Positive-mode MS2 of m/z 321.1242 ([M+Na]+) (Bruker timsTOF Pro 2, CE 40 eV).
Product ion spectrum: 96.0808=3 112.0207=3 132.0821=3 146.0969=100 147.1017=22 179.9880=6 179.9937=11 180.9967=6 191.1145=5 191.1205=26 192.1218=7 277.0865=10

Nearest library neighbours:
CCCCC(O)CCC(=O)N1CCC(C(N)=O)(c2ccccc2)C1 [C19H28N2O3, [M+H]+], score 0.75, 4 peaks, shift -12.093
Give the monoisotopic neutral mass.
298.1351
Best-fit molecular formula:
C14H22N2O3S
What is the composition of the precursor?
C14H22N2NaO3S+
What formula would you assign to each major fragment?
146.0969 C10H12N+, 132.0821 C9H10N+
What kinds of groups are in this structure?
amide, sulfone, aniline nitrogen, benzene ring
SMILES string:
CCC(Nc1ccc(CS(=O)(=O)C(C)C)cc1)C(N)=O
